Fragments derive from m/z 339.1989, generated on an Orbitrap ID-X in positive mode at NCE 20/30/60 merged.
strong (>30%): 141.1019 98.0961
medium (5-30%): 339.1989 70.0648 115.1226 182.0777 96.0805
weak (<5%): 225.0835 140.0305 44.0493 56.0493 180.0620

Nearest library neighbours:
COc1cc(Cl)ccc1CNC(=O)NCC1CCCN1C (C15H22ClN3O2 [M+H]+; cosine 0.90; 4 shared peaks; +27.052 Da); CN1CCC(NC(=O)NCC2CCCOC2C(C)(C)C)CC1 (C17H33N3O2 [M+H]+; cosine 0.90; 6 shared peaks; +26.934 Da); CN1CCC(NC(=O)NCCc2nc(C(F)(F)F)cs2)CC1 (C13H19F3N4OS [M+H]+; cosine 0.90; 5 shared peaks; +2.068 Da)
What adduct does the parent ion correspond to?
[M+H]+
Q: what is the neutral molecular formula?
C17H24F2N4O
What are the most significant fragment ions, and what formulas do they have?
225.0835 C11H11F2N2O+; 182.0777 C10H10F2N+; 141.1019 C7H13N2O+; 140.0305 C7H4F2N+; 115.1226 C6H15N2+; 98.0961 C6H12N+; 96.0805 C6H10N+; 70.0648 C4H8N+
Structurally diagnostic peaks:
70.0648 = pyrrolinium (proline/pyrrolidine immonium)
Molecular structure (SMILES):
C1CCN(C)C1CNC(=O)NC1CCN(c2ccc(F)cc2F)C1
